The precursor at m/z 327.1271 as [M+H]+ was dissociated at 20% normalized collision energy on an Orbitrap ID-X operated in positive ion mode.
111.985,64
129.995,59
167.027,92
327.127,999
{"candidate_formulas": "C15H20FN2O3P (+0.8 ppm), C17H18N4OS (-0.9 ppm), C18H24Cl2O (-1.8 ppm), C10H15FN10S (+3.8 ppm), C12H22O10 (-4.5 ppm); 26 CHNOPSFCl formulas within 5 ppm", "formula": "C17H18N4OS", "smiles": "CC(C)c1nc2ccccc2n1C1CN(C(=O)c2cscn2)C1"}
